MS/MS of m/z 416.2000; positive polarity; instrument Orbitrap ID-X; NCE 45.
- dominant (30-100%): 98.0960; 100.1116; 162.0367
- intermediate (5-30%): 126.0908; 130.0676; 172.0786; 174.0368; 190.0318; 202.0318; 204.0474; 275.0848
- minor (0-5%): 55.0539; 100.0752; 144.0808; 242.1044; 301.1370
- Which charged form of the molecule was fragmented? [M+H]+
- Molecular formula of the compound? C22H29N3O3S
- Structure, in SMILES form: O=C(CSc1cn(CC(=O)N2CCOCC2)c2ccccc12)N1CCCCCC1
